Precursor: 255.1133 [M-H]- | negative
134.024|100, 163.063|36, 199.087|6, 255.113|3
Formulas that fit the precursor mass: C7H20N4O4S (+0.2 ppm), C15H16N2O2 (-2.3 ppm), C10H16F4N2O (+2.7 ppm), C7H18ClFN6O (-3.5 ppm); 8 CHNOPSFCl formulas within 5 ppm
Determine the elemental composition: C15H16N2O2
Fragmentation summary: 199.087 C12H11N2O-; 163.063 C9H9NO2-; 134.024 C7H4NO2-
Top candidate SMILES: CCC(=O)Nc1cccc(OCc2cccnc2)c1
Which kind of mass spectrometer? Orbitrap ID-X
Collision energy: NCE 30
